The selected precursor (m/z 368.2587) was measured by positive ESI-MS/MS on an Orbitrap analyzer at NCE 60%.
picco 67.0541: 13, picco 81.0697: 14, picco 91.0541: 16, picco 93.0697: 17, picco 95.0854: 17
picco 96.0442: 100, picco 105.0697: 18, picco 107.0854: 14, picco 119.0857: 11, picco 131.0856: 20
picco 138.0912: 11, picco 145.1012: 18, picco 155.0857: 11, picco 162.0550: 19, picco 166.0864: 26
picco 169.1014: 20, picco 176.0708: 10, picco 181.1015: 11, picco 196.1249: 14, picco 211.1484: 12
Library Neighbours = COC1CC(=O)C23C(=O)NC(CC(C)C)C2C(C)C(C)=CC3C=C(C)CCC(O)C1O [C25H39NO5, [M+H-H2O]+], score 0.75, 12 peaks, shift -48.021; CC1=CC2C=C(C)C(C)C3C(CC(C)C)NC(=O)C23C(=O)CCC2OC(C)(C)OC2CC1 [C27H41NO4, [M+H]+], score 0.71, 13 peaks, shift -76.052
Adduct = [M+H-2H2O]+
Candidate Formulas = C24H37NO4 (+0.7 ppm), C17H37N7O2S (-1.0 ppm), C25H33N5 (-2.6 ppm), C17H34FN7O3 (+4.6 ppm); 13 CHNOPSFCl formulas within 5 ppm
Formula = C24H37NO4
Class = Isoindoles and derivatives / Isoindolines
Smiles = CC(C)CC1NC(=O)C23C(=O)CC(OC)C(O)CCC(C)=CC2C=C(C)C(C)C13
